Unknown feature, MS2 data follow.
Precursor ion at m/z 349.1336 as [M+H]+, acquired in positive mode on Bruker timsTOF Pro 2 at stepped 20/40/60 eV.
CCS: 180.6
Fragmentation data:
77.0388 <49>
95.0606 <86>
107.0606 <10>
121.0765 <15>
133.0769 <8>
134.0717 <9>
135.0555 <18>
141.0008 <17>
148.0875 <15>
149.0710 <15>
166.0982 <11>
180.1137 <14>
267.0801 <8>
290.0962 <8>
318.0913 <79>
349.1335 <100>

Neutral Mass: 348.1256
Neutral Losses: CH5N (methylamine) to 318.0913
Formula: C16H20N4O3S
Smiles: CNC(=O)C1CN(S(=O)(=O)c2ccccc2)CC1c1cnn(C)c1
